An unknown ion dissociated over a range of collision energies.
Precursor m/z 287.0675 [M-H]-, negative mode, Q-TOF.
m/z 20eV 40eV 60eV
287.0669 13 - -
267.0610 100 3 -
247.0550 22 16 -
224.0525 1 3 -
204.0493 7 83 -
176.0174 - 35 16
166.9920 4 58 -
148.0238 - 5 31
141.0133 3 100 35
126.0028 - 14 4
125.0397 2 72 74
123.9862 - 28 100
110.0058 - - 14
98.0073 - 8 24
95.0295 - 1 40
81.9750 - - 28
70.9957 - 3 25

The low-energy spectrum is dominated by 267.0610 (C12H12FN2O2S-), the high-energy spectrum by 123.9862 (C5H2NOS-).
FRAGMENTS	267.0610 C12H12FN2O2S-, 247.0550 C12H11N2O2S-, 204.0493 C11H10NOS-, 176.0174 C9H6NOS-, 166.9920 C6H3N2O2S-, 141.0133 C5H5N2OS-, 123.9862 C5H2NOS-, 98.0073 C4H4NS-
FORMULA	C12H14F2N2O2S
NAME	4-[2-(2,2-difluorocyclopentyl)acetamido]thiophene-2-carboxamide
SMILES	NC(=O)c1cc(NC(=O)CC2CCCC2(F)F)cs1
